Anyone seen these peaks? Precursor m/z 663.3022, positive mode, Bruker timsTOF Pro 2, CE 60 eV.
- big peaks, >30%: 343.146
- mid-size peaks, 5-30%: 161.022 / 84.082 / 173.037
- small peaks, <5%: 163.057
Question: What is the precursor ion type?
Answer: [2M+Na]+
Question: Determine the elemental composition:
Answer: C17H24N2O2S
Question: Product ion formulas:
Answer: 84.082 C5H10N+
Question: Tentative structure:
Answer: CN(C1CCC1)S(=O)(=O)N1CCC2(CCc3ccccc32)C1
